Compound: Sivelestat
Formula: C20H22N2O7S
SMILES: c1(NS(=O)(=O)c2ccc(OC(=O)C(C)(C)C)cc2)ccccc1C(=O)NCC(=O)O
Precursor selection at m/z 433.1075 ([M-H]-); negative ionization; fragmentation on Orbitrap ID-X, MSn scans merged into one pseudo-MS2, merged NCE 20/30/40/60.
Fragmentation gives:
63.9622 561 = O2S-, 92.0503 46 = C6H6N-
93.0344 831 = C6H5O-, 101.0604 83 = C5H9O2-
108.0214 36, 147.0686 33
149.0717 33 = C8H9N2O-, 156.9962 1000 = C6H5O3S-
182.0606 76, 183.0684 263
194.0606 37, 208.0636 245
223.0870 275, 239.0817 36
240.0896 219, 287.0484 303 = C14H11N2O3S-
331.0379 468 = C15H11N2O5S-, 332.0946 30 = C17H18NO4S-
389.1161 775 = C19H21N2O5S-, 433.1057 427 = C20H21N2O7S-
